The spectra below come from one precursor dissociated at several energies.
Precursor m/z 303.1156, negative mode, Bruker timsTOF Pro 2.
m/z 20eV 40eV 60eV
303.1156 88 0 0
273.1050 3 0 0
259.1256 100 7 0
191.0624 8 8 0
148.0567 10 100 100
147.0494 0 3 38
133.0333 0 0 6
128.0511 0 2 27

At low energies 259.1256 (C15H16FN2O-) dominates the spectrum; 148.0567 (C9H7FN-) does so at high energies.
Q: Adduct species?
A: [M-H]-
Q: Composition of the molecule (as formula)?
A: C16H17FN2O3
Q: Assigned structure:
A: Cc1ccc(F)c2[nH]c(C(=O)N3CCC(C)(C(=O)O)C3)cc12
